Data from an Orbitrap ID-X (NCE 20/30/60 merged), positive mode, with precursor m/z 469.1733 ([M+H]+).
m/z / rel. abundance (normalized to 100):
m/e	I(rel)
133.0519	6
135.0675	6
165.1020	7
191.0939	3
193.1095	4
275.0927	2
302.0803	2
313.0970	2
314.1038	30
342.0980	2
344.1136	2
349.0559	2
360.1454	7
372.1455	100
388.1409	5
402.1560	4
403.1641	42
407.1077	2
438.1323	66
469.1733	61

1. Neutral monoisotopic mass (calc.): 468.1677
2. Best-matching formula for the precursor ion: C23H26ClN6O3+
3. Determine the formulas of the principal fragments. 438.1323 C22H21ClN5O3+; 372.1455 C21H18N5O2+; 360.1454 C20H18N5O2+; 314.1038 C18H12N5O+; 165.1020 C9H13N2O+
4. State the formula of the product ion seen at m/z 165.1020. C9H13N2O+
5. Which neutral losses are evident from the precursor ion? CH5N (methylamine) to 438.1323
6. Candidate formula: C23H25ClN6O3
7. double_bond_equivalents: 14
8. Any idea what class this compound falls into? Organoheterocyclic compounds > Oxazinanes > Morpholines
9. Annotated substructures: amide, methoxy, aniline nitrogen, benzene ring, morpholine, pyrimidine, aryl chloride
10. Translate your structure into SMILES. CNC(=O)c1ccccc1Nc1nc(Nc2ccc(N3CCOCC3)cc2OC)ncc1Cl
